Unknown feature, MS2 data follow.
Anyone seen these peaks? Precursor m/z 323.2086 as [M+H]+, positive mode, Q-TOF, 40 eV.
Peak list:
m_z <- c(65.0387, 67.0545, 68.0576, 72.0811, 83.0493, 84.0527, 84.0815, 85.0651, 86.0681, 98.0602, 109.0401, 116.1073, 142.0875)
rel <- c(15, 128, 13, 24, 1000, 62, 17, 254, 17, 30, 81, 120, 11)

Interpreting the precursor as [M+H]+ gives M = 323.2086 - 1.0073, i.e. 322.2013 Da.
17 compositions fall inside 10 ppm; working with C16H26N4O3 (+2.6 ppm; RDBE 6).
Main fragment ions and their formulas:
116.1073 C6H14NO+, loss of C10H13N3O2
109.0401 C5H5N2O+, loss of C11H22N2O2
85.0651 C5H9O+, loss of C11H18N4O2
83.0493 C5H7O+, loss of C11H20N4O2
67.0545 C5H7+, loss of C11H20N4O3
Bond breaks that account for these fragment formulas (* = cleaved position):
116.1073 *N(C)C1CCOCC1
109.0401 *c1nc(C2CC2)no1
85.0651 *C1CCOCC1
83.0493 *C1CCOCC1
Assigned: 3-[1-(3-cyclopropyl-1,2,4-oxadiazol-5-yl)-2-methylpropyl]-1-methyl-1-(oxan-4-yl)urea / C16H26N4O3 / CC(C)C(NC(=O)N(C)C1CCOCC1)c1nc(C2CC2)no1
Because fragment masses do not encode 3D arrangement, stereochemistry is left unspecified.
